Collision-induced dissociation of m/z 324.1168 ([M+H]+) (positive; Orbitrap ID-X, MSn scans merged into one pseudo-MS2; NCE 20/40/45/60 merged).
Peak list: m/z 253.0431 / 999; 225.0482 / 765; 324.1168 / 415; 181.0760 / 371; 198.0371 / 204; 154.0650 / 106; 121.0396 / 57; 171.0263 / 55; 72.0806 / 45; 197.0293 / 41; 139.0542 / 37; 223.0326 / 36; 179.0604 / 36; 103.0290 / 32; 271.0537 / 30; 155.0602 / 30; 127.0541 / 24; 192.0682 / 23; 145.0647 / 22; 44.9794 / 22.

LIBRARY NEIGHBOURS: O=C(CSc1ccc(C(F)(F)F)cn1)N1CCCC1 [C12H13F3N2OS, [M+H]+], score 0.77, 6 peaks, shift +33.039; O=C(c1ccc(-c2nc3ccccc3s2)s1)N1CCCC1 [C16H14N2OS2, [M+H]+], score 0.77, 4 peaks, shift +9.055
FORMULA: C18H17N3OS
FRAGMENTS: 253.0431 C14H9N2OS+; 225.0482 C13H9N2S+; 223.0326 C13H7N2S+; 72.0806 C4H10N+
SMILES: Nc1c(C(=O)N2CCCC2)sc2nc(-c3ccccc3)ccc12
